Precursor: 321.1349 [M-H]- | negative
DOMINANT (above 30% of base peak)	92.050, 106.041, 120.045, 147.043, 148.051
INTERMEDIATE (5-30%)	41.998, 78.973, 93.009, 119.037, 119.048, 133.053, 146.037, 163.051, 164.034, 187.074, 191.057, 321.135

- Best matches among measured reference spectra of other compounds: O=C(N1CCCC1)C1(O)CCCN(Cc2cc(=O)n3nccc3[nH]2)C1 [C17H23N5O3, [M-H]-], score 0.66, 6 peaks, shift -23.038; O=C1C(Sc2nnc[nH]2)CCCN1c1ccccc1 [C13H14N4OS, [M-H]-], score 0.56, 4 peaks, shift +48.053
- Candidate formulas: C13H19ClN8 (+0.2 ppm), C11H15FN10O (+2.3 ppm), C18H18N4O2 (-2.5 ppm), C11H23FN6S2 (+3.8 ppm); 20 CHNOPSFCl formulas within 5 ppm
- Which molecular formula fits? C18H18N4O2
- Are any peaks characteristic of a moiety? 41.998 = cyanate
- Which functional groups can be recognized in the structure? amide, benzene ring, pyrrolidine, pyrazole, pyrimidine
- Resolved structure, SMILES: Cc1cc2[nH]c(=O)c(C(=O)N3CCC(c4ccccc4)C3)cn2n1
- Instrument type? Orbitrap ID-X
- CE: NCE 60%
